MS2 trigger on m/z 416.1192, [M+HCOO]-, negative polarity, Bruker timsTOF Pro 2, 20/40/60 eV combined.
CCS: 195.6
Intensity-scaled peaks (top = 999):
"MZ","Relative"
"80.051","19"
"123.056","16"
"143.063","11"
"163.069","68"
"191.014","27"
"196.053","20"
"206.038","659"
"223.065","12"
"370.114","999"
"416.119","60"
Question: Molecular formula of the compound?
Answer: C17H20ClF2N3O2
Question: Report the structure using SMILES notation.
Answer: CN1C(=O)CC(NC(=O)NCCC2CC2(F)F)C1c1ccc(Cl)cc1
